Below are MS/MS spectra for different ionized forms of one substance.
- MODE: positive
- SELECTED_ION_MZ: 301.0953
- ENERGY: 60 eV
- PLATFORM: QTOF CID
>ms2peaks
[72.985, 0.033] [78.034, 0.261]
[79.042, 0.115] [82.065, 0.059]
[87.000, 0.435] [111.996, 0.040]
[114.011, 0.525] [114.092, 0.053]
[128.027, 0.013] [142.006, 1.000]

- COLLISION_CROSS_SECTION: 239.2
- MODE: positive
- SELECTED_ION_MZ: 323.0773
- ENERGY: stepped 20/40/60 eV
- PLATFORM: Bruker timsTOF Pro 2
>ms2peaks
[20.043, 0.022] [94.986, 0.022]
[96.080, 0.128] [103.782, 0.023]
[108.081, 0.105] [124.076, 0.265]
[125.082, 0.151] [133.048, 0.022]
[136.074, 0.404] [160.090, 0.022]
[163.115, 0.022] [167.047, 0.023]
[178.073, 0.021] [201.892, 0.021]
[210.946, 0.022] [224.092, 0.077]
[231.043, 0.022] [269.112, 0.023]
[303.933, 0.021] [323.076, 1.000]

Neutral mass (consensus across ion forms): 300.0880 from 301.0953 as [M+H]+, 300.0881 from 323.0773 as [M+Na]+
Which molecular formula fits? C13H17ClN2O4. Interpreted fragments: from the [M+H]+ precursor, 142.006 C6H5ClNO+; 114.011 C5H5ClN+; 82.065 C5H8N+; 79.042 C5H5N+; 78.034 C5H4N+. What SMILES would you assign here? COCC1(C(=O)O)CCCN1C(=O)c1cc(Cl)cn1C.
